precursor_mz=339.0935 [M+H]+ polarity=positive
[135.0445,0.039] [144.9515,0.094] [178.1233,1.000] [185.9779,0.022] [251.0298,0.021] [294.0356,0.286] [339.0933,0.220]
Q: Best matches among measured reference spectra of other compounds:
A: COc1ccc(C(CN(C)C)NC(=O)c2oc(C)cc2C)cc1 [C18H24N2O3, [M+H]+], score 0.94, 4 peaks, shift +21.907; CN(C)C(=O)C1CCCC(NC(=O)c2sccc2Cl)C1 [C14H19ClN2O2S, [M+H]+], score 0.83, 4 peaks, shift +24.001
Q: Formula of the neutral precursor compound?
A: C16H19ClN2O2S
Q: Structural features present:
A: amide, methoxy, tertiary amine, benzene ring, thiophene, aryl chloride
Q: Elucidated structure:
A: COc1ccc(C(CN(C)C)NC(=O)c2sccc2Cl)cc1
Q: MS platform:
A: Bruker timsTOF Pro 2
Q: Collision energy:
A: 20 eV
Q: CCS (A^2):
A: 179.8
